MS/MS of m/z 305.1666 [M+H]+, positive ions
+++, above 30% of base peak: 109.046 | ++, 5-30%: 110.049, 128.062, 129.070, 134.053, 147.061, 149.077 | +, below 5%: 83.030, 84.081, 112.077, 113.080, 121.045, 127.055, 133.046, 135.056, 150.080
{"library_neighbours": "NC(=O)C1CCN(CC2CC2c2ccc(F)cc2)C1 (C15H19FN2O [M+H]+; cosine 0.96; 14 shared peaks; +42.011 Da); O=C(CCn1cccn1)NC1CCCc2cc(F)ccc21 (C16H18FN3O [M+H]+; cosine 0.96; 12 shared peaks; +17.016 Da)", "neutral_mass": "304.1587", "formula": "C17H21FN2O2", "rdbe": "8", "smiles": "CN1C(=O)CCCC1C(=O)NC1CCCc2cc(F)ccc21", "instrument": "Bruker timsTOF Pro 2", "collision_energy": "60 eV", "ccs": "176.7"}
